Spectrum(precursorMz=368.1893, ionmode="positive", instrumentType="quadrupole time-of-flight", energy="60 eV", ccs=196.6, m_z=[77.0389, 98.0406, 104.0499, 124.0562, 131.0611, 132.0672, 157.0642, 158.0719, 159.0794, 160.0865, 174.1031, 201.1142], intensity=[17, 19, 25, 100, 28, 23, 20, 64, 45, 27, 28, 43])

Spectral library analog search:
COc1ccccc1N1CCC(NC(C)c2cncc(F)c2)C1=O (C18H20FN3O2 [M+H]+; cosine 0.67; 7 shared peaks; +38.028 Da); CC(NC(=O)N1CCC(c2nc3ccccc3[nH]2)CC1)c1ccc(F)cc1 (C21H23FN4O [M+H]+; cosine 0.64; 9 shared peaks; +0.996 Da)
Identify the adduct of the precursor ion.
[M+H]+
State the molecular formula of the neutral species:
C20H22FN5O
Annotate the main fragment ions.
174.1031 C10H12N3+; 160.0865 C9H10N3+; 124.0562 C7H7FN+
Candidate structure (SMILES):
CC(NC(=O)c1cc(C2CC2)nc2c1cnn2C(C)C)c1ncccc1F
